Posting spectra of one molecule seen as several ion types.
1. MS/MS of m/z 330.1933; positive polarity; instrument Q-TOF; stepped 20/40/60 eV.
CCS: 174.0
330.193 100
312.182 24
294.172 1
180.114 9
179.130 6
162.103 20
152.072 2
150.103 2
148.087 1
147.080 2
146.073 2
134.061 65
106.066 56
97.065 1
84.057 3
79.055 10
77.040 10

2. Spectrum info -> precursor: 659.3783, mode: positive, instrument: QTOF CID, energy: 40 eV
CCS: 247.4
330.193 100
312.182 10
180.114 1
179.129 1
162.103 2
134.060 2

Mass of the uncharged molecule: 329.1860 from 330.1933 as [M+H]+, 329.1855 from 659.3783 as [2M+H]+.
Formula: C17H23N5O2
Fragments: from the [2M+H]+ precursor, 330.193 C17H24N5O2+, 312.182 C17H22N5O+
Smiles: Cc1ccc(C(=O)NCC2CC(c3nncn3C)CC2O)c(C)n1
